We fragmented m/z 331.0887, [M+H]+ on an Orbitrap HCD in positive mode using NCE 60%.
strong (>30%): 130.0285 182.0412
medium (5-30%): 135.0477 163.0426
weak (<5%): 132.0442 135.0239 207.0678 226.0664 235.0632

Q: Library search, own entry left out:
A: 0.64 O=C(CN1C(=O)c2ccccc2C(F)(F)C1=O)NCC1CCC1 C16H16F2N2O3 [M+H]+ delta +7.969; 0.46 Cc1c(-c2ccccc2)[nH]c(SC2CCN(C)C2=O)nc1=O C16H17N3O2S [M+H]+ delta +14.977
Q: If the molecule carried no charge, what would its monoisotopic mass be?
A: 330.0816
Q: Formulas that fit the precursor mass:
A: C17H12F2N2O3 (-0.5 ppm), C10H17F6O3P (-1.6 ppm), C19H16ClFO2 (-2.6 ppm), C12H10N8O4 (-3.3 ppm), C13H21Cl2FO4 (+4.0 ppm); 45 CHNOPSFCl formulas within 5 ppm
Q: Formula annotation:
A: C17H12F2N2O3
Q: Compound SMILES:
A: O=C(CN1C(=O)c2ccccc2C(F)(F)C1=O)Nc1ccccc1
